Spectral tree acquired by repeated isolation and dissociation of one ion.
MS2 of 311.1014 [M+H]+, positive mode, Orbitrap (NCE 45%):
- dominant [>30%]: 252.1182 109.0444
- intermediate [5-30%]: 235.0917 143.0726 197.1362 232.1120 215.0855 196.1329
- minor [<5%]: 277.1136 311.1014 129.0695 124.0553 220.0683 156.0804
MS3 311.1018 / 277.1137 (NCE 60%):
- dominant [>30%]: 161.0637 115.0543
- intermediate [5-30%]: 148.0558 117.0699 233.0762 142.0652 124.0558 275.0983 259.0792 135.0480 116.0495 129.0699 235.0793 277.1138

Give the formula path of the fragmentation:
C18H16FN2S+, minus H2S gives C18H14FN2+
Formula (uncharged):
C18H15FN2S
Inferred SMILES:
C1(c2ccc(F)cc2)NC(=S)NC2=C1CCc1ccccc12
